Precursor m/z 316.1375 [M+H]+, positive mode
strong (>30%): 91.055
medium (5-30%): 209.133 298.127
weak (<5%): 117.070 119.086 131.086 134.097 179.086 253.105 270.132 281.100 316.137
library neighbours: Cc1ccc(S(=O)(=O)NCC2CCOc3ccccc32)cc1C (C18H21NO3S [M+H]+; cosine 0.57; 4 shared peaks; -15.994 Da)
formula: C18H21NO2S
diagnostic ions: 91.055 = benzyl/tropylium
smiles: Cc1ccccc1CCNC(=O)CS(=O)Cc1ccccc1
name: N-[2-(2-methylphenyl)ethyl]-2-phenylmethanesulfinylacetamide
instrument: Bruker timsTOF Pro 2
collision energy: 20/40/60 eV combined
ccs: 169.2
